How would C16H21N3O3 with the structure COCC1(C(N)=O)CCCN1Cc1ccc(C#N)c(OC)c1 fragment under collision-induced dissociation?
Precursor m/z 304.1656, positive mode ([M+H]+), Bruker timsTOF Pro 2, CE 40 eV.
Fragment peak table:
89.0386 43
91.0542 41
116.0499 66
118.0655 23
146.0608 999
259.1450 108
CCS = 175.6
